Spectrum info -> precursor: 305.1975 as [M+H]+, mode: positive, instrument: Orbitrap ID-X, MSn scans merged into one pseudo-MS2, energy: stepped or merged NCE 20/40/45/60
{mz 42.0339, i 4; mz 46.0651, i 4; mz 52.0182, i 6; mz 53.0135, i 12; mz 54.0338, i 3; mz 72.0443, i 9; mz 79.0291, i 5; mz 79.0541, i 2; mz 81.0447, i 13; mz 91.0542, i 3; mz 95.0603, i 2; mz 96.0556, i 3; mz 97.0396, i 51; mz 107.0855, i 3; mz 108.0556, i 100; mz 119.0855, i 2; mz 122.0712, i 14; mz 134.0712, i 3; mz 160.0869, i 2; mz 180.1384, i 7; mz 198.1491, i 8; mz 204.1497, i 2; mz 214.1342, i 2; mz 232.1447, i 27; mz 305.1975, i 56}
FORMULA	C16H24N4O2
GROUPS	amide; piperidine; pyrimidine
SMILES	CN(C)C(=O)C1CCC(C2CCN(c3ncccn3)CC2)O1
